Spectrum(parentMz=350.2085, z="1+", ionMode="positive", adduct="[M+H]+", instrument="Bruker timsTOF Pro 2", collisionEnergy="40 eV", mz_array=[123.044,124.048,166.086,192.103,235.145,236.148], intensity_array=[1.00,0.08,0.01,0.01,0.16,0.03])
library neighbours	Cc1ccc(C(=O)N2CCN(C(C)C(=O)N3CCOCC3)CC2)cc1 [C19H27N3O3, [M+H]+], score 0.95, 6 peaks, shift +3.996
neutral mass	349.2002
formula	C18H27N3O4
smiles	Cc1coc(C)c1C(=O)N1CCN(C(C)C(=O)N2CCOCC2)CC1
